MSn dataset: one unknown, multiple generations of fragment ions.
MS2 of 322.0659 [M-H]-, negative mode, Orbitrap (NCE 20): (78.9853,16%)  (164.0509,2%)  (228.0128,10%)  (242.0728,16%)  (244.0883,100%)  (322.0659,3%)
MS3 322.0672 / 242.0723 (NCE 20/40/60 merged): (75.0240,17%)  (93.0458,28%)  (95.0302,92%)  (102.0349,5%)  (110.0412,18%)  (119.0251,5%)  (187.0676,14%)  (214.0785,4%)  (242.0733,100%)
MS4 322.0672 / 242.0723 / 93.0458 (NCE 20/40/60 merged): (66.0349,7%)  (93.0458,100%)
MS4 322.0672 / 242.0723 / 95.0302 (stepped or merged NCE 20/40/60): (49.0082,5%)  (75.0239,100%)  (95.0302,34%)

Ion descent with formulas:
C14H13FN3O3S-, minus CH4O2S gives C13H9FN3O-, minus C8H4FNO gives C5H5N2-
C14H13FN3O3S-, minus CH4O2S gives C13H9FN3O-, minus C7H5N3O gives C6H4F-
Formula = C14H14FN3O3S
Name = 2-[3-fluoro(methylsulfonyl)anilino]-N-(3-pyridinyl)acetamide
Smiles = CS(=O)(=O)N(CC(=O)Nc1cccnc1)c1cccc(F)c1
